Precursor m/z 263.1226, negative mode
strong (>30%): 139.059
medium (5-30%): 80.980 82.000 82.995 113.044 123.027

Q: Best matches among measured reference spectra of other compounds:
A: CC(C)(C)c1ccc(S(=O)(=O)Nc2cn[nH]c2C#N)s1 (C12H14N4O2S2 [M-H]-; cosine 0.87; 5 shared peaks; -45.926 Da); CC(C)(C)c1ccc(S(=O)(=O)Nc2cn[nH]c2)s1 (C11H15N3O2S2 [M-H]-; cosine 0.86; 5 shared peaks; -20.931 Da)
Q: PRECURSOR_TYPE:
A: [M-H]-
Q: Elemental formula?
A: C14H20N2OS
Q: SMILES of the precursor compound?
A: CCC(CC#N)NC(=O)c1ccc(C(C)(C)C)s1
Q: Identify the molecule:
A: 5-tert-butyl-N-(1-cyanobutan-2-yl)thiophene-2-carboxamide
Q: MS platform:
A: Bruker timsTOF Pro 2
Q: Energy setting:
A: 60 eV
Q: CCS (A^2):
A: 170.5
